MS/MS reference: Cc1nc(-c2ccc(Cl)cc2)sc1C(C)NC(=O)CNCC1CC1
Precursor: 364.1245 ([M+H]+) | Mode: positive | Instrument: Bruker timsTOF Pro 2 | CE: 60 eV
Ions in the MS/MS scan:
idx	Ion m/z	norm. int.	label
1	73.011	6
2	84.003	9
3	84.081	5	C5H10N+
4	97.011	14
5	99.027	47
6	111.000	3	C6H4Cl+
7	138.011	43
8	154.972	11
9	175.046	4	C10H9NS+
10	210.014	67	C10H9ClNS+
11	213.048	2	C12H9N2S+
12	222.015	7	C11H9ClNS+
13	235.010	2	C11H8ClN2S+
14	236.030	100	C12H11ClNS+
15	248.017	4
